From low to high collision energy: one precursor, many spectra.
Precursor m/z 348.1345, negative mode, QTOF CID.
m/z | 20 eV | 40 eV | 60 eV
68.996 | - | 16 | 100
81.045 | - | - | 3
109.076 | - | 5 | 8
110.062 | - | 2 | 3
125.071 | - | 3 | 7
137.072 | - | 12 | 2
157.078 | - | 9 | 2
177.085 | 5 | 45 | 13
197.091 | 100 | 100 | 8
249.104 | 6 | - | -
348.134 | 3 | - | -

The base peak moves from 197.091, C7H12F3N2O-, at the lowest energy to 68.996, CF3-, at the highest.
Q: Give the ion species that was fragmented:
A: [M-H]-
Q: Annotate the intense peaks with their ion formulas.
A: 197.091 C7H12F3N2O-; 177.085 C7H11F2N2O-; 137.072 C7H9N2O-; 68.996 CF3-
Q: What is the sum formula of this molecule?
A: C15H19F4N3O2
Q: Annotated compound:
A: 2-({[(4-fluorophenyl)methyl]carbamoyl}amino)-N-(2,2,2-trifluoroethyl)pentanamide
Q: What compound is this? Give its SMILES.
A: c1cc(CNC(=O)NC(CCC)C(=O)NCC(F)(F)F)ccc1F
